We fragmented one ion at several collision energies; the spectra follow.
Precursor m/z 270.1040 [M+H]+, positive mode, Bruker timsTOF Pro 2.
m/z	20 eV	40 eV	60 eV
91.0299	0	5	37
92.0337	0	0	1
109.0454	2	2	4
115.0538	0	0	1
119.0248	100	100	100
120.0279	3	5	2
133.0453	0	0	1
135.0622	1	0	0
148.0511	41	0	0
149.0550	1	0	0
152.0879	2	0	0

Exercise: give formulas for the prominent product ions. 148.0511 C7H6N3O+, 119.0248 C6H3N2O+
Elemental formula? C15H12FN3O
Which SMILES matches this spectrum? N#Cc1cc(C(=O)N2CCC2c2ccccc2F)c[nH]1
Known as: 4-[2-(2-fluorophenyl)azetidine-1-carbonyl]-1H-pyrrole-2-carbonitrile
